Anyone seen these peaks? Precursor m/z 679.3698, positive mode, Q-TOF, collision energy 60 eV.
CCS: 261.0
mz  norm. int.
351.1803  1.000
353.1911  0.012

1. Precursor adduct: [2M+Na]+
2. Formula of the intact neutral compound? C18H24N4O2
3. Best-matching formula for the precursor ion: C36H48N8NaO4+
